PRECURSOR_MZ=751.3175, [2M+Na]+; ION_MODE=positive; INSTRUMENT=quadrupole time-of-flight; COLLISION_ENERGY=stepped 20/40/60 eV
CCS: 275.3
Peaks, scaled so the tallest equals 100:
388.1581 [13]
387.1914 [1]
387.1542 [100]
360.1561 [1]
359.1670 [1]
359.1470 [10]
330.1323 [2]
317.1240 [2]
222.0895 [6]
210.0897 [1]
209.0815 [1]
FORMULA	C19H20N6O2
NAME	2-methyl-5-({3-[(2S)-2-(1H-1,2,3,4-tetrazol-5-yl)pyrrolidine-1-carbonyl]phenyl}methoxy)pyridine
SMILES	Cc1ccc(OCc2cccc(C(=O)N3CCCC3c3nnn[nH]3)c2)cn1
